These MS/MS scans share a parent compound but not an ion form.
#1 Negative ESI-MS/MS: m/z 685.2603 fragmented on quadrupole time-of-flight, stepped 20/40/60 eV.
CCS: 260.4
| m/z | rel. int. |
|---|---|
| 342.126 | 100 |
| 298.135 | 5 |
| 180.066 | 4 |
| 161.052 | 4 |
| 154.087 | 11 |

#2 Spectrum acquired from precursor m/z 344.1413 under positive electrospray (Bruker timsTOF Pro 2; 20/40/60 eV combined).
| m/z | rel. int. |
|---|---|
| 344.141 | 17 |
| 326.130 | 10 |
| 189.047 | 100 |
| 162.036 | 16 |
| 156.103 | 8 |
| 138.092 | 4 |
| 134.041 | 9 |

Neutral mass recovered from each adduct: 343.1338 from 685.2603 as [2M-H]-, 343.1340 from 344.1413 as [M+H]+.
1. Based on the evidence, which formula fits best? C18H18FN3O3
2. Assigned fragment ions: from the [M+H]+ precursor, 326.130 C18H17FN3O2+; 189.047 C10H6FN2O+; 156.103 C8H14NO2+
3. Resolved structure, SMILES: O=C(O)C1CC12CCN(C(=O)c1c[nH]nc1-c1ccc(F)cc1)CC2
